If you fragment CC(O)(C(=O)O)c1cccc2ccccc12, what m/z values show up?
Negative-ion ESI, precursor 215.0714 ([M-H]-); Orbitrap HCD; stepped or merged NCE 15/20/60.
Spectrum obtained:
Large	171.0809 169.0653
Medium	215.0706 41.0028
